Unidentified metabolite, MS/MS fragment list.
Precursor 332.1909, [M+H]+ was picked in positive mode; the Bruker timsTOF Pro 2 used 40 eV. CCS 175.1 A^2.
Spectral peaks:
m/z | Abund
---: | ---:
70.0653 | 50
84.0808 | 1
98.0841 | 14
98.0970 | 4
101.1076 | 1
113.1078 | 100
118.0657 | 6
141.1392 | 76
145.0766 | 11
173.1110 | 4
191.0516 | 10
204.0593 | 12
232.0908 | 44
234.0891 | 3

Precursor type [M+H]+; M(neutral) = 332.1909 - 1.0073 = 331.1836 Da.
Elemental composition C17H25N5S (+1.7 ppm, RDBE 8), picked from 23 formulas within 10 ppm.
Interpretation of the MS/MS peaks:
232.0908 C12H14N3S+, loss of C5H12N2
204.0593 C10H10N3S+, loss of C7H16N2
191.0516 C9H9N3S+, loss of C8H17N2
141.1392 C8H17N2+, loss of C9H9N3S
113.1078 C6H13N2+, loss of C11H13N3S
98.0841 C5H10N2+, loss of C12H16N3S
70.0653 C4H8N+, loss of C13H18N4S
Likely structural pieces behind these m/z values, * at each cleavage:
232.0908 *CCCSc1nnc(-c2ccc(C)cc2)[nH]1
204.0593 *CSc1nnc(-c2ccc(C)cc2)[nH]1
191.0516 *Sc1nnc(-c2ccc(C)cc2)[nH]1
141.1392 *CCCN1CCN(C)CC1
Best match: Cc1ccc(-c2nnc(SCCCN3CCN(C)CC3)[nH]2)cc1 [C17H25N5S]
